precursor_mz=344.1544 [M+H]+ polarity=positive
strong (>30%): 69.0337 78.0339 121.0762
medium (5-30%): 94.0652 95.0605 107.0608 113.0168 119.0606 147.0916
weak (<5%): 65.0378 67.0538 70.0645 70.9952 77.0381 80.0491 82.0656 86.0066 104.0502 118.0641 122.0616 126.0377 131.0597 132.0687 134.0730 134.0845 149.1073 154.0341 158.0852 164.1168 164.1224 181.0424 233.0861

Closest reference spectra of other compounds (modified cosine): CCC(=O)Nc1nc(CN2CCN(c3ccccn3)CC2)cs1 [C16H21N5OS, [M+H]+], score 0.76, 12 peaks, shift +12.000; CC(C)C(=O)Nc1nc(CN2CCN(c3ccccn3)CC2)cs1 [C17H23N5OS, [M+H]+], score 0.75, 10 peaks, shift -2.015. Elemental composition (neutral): C17H21N5OS. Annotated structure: O=C(Nc1nc(CN2CCN(c3ccccn3)CC2)cs1)C1CC1. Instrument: Bruker timsTOF Pro 2. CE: 60 eV. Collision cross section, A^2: 186.1.
